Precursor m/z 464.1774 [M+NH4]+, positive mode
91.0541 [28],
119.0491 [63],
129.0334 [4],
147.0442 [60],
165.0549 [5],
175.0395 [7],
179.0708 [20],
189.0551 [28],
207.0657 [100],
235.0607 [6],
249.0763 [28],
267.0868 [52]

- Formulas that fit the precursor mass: C18H30ClF2O6P (-0.2 ppm), C16H18F4N8O3 (-0.5 ppm), C18H22ClF3N6O2 (-2.0 ppm), C19H26O12 (+2.6 ppm), C19H20F2N8OS (-2.9 ppm); 131 CHNOPSFCl formulas within 5 ppm
- Provide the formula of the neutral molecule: C19H26O12
- Determine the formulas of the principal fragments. 267.0868 C13H15O6+, 249.0763 C13H13O5+, 207.0657 C11H11O4+, 189.0551 C11H9O3+, 179.0708 C10H11O3+, 147.0442 C9H7O2+, 119.0491 C8H7O+, 91.0541 C7H7+
- Total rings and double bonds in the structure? 7
- Chemical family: Lipids and lipid-like molecules > Prenol lipids > Terpene glycosides
- Natural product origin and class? Terpenoids; Monoterpenoids; Iridoids monoterpenoids
- Contained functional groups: ester; alcohol; methoxy; glycoside
- Identity: Daphylloside
- SMILES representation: COC(=O)C1=COC(OC2OC(CO)C(O)C(O)C2O)C2C(COC(C)=O)=CC(O)C12
- Instrument: Orbitrap ID-X
- CE: merged NCE 15/20/60
